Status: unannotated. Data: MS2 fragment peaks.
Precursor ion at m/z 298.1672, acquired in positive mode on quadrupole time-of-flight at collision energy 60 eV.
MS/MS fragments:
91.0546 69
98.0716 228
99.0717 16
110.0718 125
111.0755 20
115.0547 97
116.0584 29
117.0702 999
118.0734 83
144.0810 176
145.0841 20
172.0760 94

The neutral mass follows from [M+H]+ as 298.1672 - 1.0073 = 297.1599 Da.
Accurate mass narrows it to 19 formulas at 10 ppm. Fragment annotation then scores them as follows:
C13H20FN5O2 -0.6 ppm, 93%
C8H21ClFN9 +2.3 ppm, 83%
C14H24N3O2P -2.3 ppm, 93%
C16H19N5O +3.2 ppm, 97%
C13H23N5OS -8.1 ppm, 92%
C16H19N5O is favoured by the fragmentation data (+3.2 ppm; RDBE 10).
Taking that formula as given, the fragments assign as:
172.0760 C11H10NO+, loss of C5H10N4
144.0810 C10H10N+, loss of C6H10N4O
115.0547 C9H7+, loss of C7H13N5O
110.0718 C5H8N3+, loss of C11H12N2O
98.0716 C4H8N3+, loss of C12H12N2O
Hence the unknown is Cc1ccc2[nH]c(C(=O)NCc3nnc(C)n3C)cc2c1C, corresponding to C16H19N5O.
